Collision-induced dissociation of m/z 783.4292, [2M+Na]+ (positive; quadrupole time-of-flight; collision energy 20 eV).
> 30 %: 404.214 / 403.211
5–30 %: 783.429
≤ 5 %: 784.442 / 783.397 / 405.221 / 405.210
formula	C22H28N4O2
fragments	403.211 C22H28N4NaO2+
